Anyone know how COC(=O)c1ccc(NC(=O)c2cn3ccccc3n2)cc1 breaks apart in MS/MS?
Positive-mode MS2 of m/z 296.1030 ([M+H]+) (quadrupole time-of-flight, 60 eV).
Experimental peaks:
over 30%: 90.0346 [C6H4N+]; 117.0457 [C7H5N2+]; 145.0404 [C8H5N2O+]. up to 5%: 65.0391; 75.0237 [C6H3+]; 81.0702; 112.1135.
Ion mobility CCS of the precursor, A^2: 171.2
